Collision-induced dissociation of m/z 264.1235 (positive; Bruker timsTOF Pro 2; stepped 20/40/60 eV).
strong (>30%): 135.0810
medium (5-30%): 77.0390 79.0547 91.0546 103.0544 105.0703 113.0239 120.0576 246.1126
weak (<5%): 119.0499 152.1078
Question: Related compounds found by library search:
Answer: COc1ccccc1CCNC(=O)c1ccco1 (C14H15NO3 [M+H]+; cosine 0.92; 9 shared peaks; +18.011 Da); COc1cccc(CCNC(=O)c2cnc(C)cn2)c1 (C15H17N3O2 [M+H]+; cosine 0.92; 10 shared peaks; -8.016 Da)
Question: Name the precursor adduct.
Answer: [M+H]+
Question: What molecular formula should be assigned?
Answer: C14H17NO4
Question: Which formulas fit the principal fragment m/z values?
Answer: 246.1126 C14H16NO3+, 135.0810 C9H11O+, 105.0703 C8H9+, 103.0544 C8H7+, 77.0390 C6H5+
Question: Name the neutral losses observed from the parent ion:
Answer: H2O (water) to 246.1126
Question: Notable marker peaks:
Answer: 91.0546 = benzyl/tropylium, 77.0390 = phenyl
Question: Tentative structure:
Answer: COc1ccc(CCNC(=O)C2CC2C(=O)O)cc1
Question: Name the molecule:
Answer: 2-{[2-(4-methoxyphenyl)ethyl]carbamoyl}cyclopropane-1-carboxylic acid
